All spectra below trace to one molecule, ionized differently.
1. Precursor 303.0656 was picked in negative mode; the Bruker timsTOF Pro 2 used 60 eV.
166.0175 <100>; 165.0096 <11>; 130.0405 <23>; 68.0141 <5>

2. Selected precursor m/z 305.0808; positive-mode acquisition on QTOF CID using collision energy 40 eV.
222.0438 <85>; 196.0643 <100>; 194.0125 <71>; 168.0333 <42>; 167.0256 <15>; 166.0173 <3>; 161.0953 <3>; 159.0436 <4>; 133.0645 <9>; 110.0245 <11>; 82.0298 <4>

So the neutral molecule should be 304.0729 from 303.0656 as [M-H]-, 304.0735 from 305.0808 as [M+H]+.
Q: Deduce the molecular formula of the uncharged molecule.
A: C14H13ClN4O2
Q: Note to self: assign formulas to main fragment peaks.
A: from the [M+H]+ precursor, 222.0438 C10H9ClN3O+, 196.0643 C9H11ClN3+, 194.0125 C8H5ClN3O+, 168.0333 C7H7ClN3+, 110.0245 C5H4NO2+
Q: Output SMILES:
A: CCn1c(NC(=O)Cc2ccon2)nc2cc(Cl)ccc21
Q: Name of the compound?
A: N-(5-chloro-1-ethyl-1H-1,3-benzodiazol-2-yl)-2-(1,2-oxazol-3-yl)acetamide
